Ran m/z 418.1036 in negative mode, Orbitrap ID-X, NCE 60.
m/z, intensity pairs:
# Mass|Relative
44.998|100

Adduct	[M+HCOO]-
Neutral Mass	373.1053
Formula	C17H25BrFNO2
Rdbe	5
Smiles	OCC(CNCC(O)c1ccc(F)c(Br)c1)CC1CCCC1
